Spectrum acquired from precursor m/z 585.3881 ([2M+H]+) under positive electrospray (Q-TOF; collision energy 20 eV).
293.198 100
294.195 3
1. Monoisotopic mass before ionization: 292.1899
2. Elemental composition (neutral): C15H24N4O2
